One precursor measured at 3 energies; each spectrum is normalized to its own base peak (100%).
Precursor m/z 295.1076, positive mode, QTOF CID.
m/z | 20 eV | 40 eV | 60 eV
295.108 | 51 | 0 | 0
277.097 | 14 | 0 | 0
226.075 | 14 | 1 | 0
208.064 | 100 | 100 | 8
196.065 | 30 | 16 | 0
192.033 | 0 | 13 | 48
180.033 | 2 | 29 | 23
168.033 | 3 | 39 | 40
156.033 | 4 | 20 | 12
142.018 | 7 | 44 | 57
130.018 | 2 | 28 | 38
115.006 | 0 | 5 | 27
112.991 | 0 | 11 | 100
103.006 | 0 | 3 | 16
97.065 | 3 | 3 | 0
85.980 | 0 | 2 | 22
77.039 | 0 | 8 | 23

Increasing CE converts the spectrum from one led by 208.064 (C10H11ClN3+) to one led by 112.991 (C4H2ClN2+).
Question: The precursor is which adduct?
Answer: [M+H]+
Question: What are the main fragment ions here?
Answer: 277.097 C12H14ClN6+; 226.075 C10H13ClN3O+; 208.064 C10H11ClN3+; 196.065 C9H11ClN3+; 192.033 C9H7ClN3+; 180.033 C8H7ClN3+; 168.033 C7H7ClN3+; 156.033 C6H7ClN3+
Question: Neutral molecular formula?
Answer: C12H15ClN6O
Question: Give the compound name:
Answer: 1-(5-chloropyrimidin-2-yl)-3-[(1H-1,2,3-triazol-1-yl)methyl]piperidin-3-ol
Question: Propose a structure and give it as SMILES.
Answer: OC1(Cn2ccnn2)CCCN(c2ncc(Cl)cn2)C1
